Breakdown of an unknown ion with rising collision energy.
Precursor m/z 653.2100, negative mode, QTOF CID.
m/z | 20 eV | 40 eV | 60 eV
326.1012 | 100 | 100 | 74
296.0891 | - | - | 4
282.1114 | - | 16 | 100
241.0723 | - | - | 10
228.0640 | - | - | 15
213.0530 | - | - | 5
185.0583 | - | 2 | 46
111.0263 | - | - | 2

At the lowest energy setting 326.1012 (C16H15F3NO3-) is the base peak; at the highest, 282.1114 (C15H15F3NO-) is.
Q: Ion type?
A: [2M-H]-
Q: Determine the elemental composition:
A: C16H16F3NO3
Q: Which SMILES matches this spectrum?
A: O=C(O)C1CCN(C(=O)C2CC2c2ccc(C(F)(F)F)cc2)C1
